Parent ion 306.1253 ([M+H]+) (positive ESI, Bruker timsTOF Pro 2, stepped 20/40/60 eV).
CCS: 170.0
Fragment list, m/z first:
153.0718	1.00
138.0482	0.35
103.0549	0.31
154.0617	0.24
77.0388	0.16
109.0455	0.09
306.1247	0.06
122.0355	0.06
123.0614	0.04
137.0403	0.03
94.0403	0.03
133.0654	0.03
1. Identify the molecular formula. C15H16FN3O3
2. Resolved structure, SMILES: COC(=O)c1ccc(NC(C)c2cc(F)ccc2OC)nn1
